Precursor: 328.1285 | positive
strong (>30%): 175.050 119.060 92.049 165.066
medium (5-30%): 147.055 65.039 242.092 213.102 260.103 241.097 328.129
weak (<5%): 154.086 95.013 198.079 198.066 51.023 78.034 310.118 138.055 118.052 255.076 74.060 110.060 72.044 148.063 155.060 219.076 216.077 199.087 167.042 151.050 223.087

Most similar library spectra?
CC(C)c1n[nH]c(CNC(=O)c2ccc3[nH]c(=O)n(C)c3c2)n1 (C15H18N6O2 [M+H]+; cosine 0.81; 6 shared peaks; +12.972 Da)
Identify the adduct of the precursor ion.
[M+H]+
Which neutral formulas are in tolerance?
C9H21N5O6S (-0.1 ppm), C17H17N3O4 (-2.1 ppm), C10H19F6N3S (+2.6 ppm), C10H17N9O2S (-4.2 ppm), C10H23ClN5O3P (-4.5 ppm); 25 CHNOPSFCl formulas within 5 ppm
Suggest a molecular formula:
C17H17N3O4
Major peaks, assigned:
175.050 C9H7N2O2+, 119.060 C7H7N2+, 92.049 C6H6N+
Functional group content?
amide, benzene ring, morpholine, furan, imidazole
Proposed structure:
Cn1c(=O)[nH]c2ccc(C(=O)N3CCOC(c4ccco4)C3)cc21
Compound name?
6-[2-(furan-2-yl)morpholine-4-carbonyl]-1-methyl-2,3-dihydro-1H-1,3-benzodiazol-2-one
Instrument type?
Orbitrap ID-X, MSn scans merged into one pseudo-MS2
CE:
NCE 20/30/40/60 merged
